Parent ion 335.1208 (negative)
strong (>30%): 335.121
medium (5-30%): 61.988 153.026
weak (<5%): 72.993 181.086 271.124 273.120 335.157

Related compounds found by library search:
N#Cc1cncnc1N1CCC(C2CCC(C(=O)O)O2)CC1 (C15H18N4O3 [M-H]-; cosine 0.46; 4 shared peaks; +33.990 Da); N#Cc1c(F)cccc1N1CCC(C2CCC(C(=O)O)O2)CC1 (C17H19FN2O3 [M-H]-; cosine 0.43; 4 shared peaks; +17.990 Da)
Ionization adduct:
[M-H]-
Write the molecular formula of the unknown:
C17H18F2N2O3
Looking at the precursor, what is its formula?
C17H17F2N2O3-
For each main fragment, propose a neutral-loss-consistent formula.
153.026 C7H3F2N2-
Best-matching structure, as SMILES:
N#Cc1cc(F)c(N2CCC(C3CCC(C(=O)O)O3)CC2)c(F)c1
MS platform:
Orbitrap ID-X
Collision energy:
20% (normalized)
